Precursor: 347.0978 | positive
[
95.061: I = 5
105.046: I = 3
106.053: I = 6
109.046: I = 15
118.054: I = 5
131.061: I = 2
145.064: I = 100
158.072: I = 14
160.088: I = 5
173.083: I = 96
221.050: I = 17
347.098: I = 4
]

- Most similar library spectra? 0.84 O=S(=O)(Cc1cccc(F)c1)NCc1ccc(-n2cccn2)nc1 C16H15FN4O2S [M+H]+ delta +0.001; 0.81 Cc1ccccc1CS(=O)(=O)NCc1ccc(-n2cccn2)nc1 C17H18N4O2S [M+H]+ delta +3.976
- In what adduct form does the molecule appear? [M+H]+
- Formulas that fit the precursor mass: C11H18F3N2O5P (-0.1 ppm), C10H14F4N4O5 (+1.4 ppm), C16H15FN4O2S (+1.6 ppm), C13H22ClF2O4P (-2.0 ppm); 102 CHNOPSFCl formulas within 10 ppm
- Molecular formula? C16H15FN4O2S
- Contained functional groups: sulfonamide, benzene ring, pyridine, pyrazole, aryl fluoride
- What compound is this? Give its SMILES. O=S(=O)(Cc1ccccc1F)NCc1ccc(-n2cccn2)nc1
- Instrument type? Bruker timsTOF Pro 2
- Energy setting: 40 eV
- CCS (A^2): 177.6
